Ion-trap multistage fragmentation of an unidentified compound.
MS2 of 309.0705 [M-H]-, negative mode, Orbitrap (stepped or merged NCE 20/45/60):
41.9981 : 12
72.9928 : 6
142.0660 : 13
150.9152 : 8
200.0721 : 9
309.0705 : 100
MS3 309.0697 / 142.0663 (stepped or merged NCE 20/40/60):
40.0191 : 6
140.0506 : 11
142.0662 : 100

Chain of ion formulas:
C17H13N2O2S-, minus C7H5NO2S gives C10H8N-
Q: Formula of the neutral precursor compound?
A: C17H14N2O2S
Q: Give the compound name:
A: 1-PHENYL-N-[3-(THIOPHEN-3-YL)-1,2-OXAZOL-5-YL]CYCLOPROPANE-1-CARBOXAMIDE
Q: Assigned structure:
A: O=C(Nc1cc(-c2ccsc2)no1)C1(c2ccccc2)CC1
